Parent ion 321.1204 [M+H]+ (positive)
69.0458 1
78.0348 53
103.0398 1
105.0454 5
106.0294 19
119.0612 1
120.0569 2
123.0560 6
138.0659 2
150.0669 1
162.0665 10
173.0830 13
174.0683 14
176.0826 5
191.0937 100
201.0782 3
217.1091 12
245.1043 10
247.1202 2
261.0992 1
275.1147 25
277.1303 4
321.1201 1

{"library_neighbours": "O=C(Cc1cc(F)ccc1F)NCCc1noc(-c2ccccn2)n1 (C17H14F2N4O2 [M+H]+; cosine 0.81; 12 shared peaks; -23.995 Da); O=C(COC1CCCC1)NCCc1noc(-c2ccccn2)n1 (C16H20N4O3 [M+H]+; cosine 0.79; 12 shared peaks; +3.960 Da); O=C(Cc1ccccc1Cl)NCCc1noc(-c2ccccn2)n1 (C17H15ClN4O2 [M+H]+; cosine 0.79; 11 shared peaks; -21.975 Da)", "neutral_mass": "320.1121", "formula": "C14H16N4O5", "fragments": "275.1147 C13H15N4O3+, 191.0937 C9H11N4O+, 78.0348 C5H4N+", "rdbe": "9", "groups": "carboxylic acid; amide; methoxy; pyridine", "name": "2-methoxy-2-methyl-2-({2-[5-(pyridin-2-yl)-1,2,4-oxadiazol-3-yl]ethyl}carbamoyl)acetic acid", "smiles": "COC(C)(C(=O)O)C(=O)NCCc1noc(-c2ccccn2)n1", "instrument": "Bruker timsTOF Pro 2", "collision_energy": "stepped 20/40/60 eV", "ccs": "165.6"}
